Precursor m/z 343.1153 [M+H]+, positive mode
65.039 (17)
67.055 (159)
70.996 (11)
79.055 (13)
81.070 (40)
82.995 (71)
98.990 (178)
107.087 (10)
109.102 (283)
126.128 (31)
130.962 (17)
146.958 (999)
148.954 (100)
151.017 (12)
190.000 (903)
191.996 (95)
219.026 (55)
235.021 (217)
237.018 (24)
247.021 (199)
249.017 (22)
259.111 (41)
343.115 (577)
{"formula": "C15H22N2O3S2", "fragments": "259.111 C11H19N2O3S+; 247.021 C8H11N2O3S2+; 190.000 C6H8NO2S2+; 146.958 C4H3O2S2+; 109.102 C8H13+; 82.995 C4H3S+; 81.070 C6H9+; 67.055 C5H7+", "smiles": "CC(NS(=O)(=O)c1cccs1)C(=O)NCCC1=CCCCC1", "instrument": "Bruker timsTOF Pro 2", "collision_energy": "20/40/60 eV combined", "ccs": "177.5"}
